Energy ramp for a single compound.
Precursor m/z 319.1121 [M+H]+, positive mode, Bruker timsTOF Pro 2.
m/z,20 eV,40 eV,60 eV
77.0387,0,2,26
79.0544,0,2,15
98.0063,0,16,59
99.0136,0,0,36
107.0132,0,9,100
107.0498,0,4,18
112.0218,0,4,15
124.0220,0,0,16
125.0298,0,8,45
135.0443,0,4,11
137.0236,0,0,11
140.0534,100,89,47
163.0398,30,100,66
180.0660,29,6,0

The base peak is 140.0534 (C7H10NS+) when the collision energy is low and 107.0132 (C6H3O2+) when it is high.
1. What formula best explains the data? C16H18N2O3S
2. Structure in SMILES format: CCC(C)(NC(=O)c1cccc2c1OCCO2)c1nccs1
